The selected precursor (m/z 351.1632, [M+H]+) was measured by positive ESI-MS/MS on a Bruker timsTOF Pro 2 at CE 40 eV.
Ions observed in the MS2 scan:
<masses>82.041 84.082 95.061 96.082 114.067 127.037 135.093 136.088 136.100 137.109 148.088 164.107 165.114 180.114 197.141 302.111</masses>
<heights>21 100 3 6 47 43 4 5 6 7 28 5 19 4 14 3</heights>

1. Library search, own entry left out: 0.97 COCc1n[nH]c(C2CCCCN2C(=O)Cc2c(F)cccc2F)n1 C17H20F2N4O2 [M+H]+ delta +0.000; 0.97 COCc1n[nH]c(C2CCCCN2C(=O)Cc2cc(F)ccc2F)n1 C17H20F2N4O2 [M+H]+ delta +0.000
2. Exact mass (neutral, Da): 350.1554
3. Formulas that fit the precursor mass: C17H20F2N4O2 (+1.4 ppm), C13H25F3O7 (+2.0 ppm), C9H25ClF2N8S (-5.8 ppm); 61 CHNOPSFCl formulas within 10 ppm
4. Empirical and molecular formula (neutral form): C17H20F2N4O2
5. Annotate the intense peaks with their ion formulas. 127.037 C7H5F2+, 114.067 C4H8N3O+, 84.082 C5H10N+
6. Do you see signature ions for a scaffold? 84.082 = tetrahydropyridinium (piperidine type)
7. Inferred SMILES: COCc1n[nH]c(C2CCCCN2C(=O)Cc2ccc(F)cc2F)n1
8. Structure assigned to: 2-(2,4-difluorophenyl)-1-{2-[3-(methoxymethyl)-1H-1,2,4-triazol-5-yl]piperidin-1-yl}ethan-1-one
